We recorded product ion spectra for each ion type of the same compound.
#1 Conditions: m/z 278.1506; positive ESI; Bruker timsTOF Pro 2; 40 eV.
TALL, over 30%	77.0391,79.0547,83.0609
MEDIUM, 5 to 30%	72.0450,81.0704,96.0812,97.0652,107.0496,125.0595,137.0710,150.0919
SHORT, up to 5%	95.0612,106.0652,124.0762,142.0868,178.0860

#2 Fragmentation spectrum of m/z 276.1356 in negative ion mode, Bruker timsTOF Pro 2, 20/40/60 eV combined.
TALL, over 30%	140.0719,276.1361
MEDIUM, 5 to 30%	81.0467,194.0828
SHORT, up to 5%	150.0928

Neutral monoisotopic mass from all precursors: 277.1433 from 278.1506 as [M+H]+, 277.1429 from 276.1356 as [M-H]-.
Formula:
C14H19N3O3
For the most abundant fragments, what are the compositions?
from the [M-H]- precursor, 194.0828 C10H12NO3-; 140.0719 C7H10NO2-; 81.0467 C4H5N2-
Candidate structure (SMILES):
Cc1cnn(CCC(=O)NC2CC(C(=O)O)C3CC23)c1
